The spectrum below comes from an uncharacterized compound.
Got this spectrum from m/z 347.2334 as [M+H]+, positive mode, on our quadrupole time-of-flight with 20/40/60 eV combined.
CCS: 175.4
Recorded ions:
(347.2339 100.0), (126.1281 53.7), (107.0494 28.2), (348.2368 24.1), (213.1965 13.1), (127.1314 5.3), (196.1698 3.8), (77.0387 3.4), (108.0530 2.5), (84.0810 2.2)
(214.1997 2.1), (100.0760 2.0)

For [M+H]+ the neutral molecule weighs 347.2334 - 1.0073 = 346.2261.
formula_candidates=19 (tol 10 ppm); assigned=C20H30N2O3; error=+1.4 ppm; rdbe=7
Going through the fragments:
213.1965 C12H25N2O+, loss of C8H6O2
196.1698 C12H22NO+, loss of C8H9NO2
126.1281 C8H16N+, loss of C12H15NO3
107.0494 C7H7O+, loss of C13H24N2O2
77.0387 C6H5+, loss of C14H26N2O3; phenyl
Match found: C20H30N2O3 / O=C(Cc1cccc(O)c1)N1CCC(CCCN2CCOCC2)CC1
